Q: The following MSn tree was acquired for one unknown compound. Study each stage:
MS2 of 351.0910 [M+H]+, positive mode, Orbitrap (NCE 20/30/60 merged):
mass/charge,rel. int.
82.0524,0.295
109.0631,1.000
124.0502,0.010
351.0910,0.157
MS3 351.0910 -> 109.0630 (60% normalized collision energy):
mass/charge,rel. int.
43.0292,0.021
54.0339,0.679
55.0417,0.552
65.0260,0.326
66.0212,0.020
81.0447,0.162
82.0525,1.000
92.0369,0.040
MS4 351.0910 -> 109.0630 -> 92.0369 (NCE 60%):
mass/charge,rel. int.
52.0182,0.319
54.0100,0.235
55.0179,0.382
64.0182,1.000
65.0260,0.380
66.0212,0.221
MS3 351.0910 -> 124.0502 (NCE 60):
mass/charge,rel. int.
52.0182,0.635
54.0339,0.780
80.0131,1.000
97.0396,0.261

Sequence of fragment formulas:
C18H15N4O2S+ -(C13H8NO2S)-> C5H7N3+ -(H3N)-> C5H4N2+
Question: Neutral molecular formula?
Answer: C18H14N4O2S
Question: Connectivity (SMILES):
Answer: N#Cc1ccc(-c2ccc(S(=O)(=O)Nc3cccc(N)n3)cc2)cc1
